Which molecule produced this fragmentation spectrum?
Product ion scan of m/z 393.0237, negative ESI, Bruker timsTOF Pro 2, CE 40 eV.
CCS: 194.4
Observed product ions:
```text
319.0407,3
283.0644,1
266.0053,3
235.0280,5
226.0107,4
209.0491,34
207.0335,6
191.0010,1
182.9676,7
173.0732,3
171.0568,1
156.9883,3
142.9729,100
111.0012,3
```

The [M-H]- assignment implies a neutral mass of 393.0237 + 1.0073 = 394.0310 Da.
Formula: C18H16Cl2N2O2S, +0.1 ppm, RDBE 11 (one of 244 candidates at 10 ppm).
Fragment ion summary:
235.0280 C11H8ClN2O2-, loss of C7H7ClS
226.0107 C10H9ClNOS-, loss of C8H6ClNO
209.0491 C10H10ClN2O-, loss of C8H5ClOS
207.0335 C10H8ClN2O-, loss of C8H7ClOS
182.9676 C8H4ClOS-, loss of C10H11ClN2O
142.9729 C6H4ClS-, loss of C12H11ClN2O2
111.0012 C6H4Cl-, loss of C12H11ClN2O2S
Substructures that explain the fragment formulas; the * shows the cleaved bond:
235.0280 *C(=O)Nc1cc(N2CCCC2=O)ccc1Cl
209.0491 *Nc1cc(N2CCCC2=O)ccc1Cl
207.0335 *Nc1cc(N2CCCC2=O)ccc1Cl
182.9676 *C(=O)CSc1ccccc1Cl
Everything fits N-[2-chloro-5-(2-oxopyrrolidin-1-yl)phenyl]-2-[(2-chlorophenyl)sulfanyl]acetamide, C18H16Cl2N2O2S, SMILES O=C(CSc1ccccc1Cl)Nc1cc(N2CCCC2=O)ccc1Cl.
